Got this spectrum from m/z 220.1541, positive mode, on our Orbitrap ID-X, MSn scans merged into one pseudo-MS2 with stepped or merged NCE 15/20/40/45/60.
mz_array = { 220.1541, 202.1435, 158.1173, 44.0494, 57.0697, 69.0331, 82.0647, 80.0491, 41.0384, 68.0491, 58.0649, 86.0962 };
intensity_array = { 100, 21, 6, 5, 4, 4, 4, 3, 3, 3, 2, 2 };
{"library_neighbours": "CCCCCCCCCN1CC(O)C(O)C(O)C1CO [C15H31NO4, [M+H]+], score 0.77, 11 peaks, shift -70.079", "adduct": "[M+H]+", "candidate_formulas": "C10H21NO4 (-1.1 ppm)", "formula": "C10H21NO4", "fragments": "202.1435 C10H20NO3+, 158.1173 C8H16NO2+, 82.0647 C5H8N+, 80.0491 C5H6N+, 69.0331 C4H5O+, 57.0697 C4H9+, 44.0494 C2H6N+", "rdbe": "1", "class": "Organoheterocyclic compounds / Piperidines", "name": "Miglustat", "smiles": "CCCCN1CC(O)C(O)C(O)C1CO"}
